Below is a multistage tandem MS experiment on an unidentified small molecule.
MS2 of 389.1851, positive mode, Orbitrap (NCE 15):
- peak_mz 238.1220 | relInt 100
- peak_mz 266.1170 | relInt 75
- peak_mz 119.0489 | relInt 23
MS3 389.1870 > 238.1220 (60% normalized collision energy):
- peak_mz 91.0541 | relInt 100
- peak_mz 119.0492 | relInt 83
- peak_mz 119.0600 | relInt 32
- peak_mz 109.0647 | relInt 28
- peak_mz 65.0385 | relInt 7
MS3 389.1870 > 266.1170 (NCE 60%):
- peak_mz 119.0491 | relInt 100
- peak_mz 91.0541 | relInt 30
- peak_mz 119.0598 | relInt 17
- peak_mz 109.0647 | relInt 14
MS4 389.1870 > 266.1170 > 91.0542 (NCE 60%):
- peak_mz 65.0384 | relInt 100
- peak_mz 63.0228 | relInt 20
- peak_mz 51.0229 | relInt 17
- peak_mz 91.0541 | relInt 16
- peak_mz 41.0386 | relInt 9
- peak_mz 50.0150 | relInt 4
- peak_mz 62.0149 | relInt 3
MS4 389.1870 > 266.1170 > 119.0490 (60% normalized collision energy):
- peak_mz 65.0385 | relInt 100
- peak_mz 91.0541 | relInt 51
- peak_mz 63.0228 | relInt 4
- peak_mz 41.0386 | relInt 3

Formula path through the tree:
C24H25N2O3+ -(C8H9NO2)-> C16H16NO+
C24H25N2O3+ -(C7H9NO)-> C17H16NO2+ -(C10H9NO2)-> C7H7+
C24H25N2O3+ -(C7H9NO)-> C17H16NO2+ -(C9H9NO)-> C8H7O+
Q: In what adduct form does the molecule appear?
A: [M+H]+
Q: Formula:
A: C24H24N2O3
Q: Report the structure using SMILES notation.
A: C(c1ccccc1)C(NC(=O)c1ccc(C)cc1)C(=O)Nc1ccc(OC)cc1
